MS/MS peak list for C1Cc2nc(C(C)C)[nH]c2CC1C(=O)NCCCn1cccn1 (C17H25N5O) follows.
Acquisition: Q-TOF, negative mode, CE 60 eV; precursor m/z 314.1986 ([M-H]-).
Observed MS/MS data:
#1 mz 106.054 abund 30
#2 mz 107.062 abund 116
#3 mz 119.061 abund 93
#4 mz 120.069 abund 66
#5 mz 133.077 abund 33
#6 mz 135.093 abund 999
Collision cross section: 174.8
